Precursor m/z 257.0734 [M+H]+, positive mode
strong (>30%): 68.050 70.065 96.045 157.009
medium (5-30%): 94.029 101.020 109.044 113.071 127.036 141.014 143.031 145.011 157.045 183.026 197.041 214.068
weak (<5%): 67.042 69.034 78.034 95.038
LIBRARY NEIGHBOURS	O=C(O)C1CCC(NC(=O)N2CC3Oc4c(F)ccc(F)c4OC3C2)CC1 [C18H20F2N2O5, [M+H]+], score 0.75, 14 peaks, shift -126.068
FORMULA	C11H10F2N2O3
SMILES	C1C2Oc3c(F)ccc(F)c3OC2CN1C(N)=O
INSTRUMENT	Bruker timsTOF Pro 2
COLLISION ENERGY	40 eV
CCS	158.6
